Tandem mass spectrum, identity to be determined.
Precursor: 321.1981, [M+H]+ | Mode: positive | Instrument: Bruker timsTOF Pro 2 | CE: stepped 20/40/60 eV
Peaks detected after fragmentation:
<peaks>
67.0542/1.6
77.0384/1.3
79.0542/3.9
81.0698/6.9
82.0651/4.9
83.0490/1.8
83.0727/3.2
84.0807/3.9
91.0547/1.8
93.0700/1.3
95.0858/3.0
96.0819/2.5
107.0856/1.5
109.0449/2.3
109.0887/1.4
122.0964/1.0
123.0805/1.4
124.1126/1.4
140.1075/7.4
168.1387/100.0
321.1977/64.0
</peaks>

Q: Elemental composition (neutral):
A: C18H25FN2O2
Q: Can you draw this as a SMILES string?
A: O=C(CN1CCC(C2CCOCC2)C1)NCc1ccccc1F
